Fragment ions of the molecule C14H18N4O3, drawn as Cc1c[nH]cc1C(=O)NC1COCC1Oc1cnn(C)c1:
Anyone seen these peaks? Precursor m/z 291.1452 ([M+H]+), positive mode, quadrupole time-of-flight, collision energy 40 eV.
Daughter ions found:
ProductMz & Intensity & Ion \\
80.050 & 8 & C5H6N+ \\
108.045 & 100 & C6H6NO+ \\
177.102 & 7 & C10H13N2O+ \\
